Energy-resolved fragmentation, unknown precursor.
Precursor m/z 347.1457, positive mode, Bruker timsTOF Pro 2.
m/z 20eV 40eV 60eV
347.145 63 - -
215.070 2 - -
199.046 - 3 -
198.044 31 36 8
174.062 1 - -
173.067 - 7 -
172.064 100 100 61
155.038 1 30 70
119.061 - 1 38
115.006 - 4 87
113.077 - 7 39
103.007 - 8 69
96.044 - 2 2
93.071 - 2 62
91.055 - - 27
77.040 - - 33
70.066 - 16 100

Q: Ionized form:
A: [M+H]+
Q: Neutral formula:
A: C15H21ClF2N4O
Q: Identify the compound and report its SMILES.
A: O=C(NC1CCC(C(F)F)CC1)N1CCC(n2cc(Cl)cn2)C1
